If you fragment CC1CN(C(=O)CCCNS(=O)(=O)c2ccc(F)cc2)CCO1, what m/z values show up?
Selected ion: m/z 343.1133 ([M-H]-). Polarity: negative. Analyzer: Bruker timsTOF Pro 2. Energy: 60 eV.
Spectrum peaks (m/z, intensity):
110.042(1000),174.004(800),95.031(386),79.982(203),158.992(105),78.974(89),111.026(65),77.965(46),90.036(31),61.971(22)
Ion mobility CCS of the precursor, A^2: 177.5
